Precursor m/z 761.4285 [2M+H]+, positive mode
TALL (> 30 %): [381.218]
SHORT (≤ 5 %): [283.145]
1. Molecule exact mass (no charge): 380.2100
2. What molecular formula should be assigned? C23H28N2O3
3. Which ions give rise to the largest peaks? 381.218 C23H29N2O3+, 283.145 C17H19N2O2+
4. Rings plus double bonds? 11
5. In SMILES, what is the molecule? COCC(Nc1ccc2c(c1)N(C(=O)Cc1cccc(OC)c1)CC2)C1CC1
6. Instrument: Bruker timsTOF Pro 2
7. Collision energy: 20 eV
8. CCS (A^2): 270.2
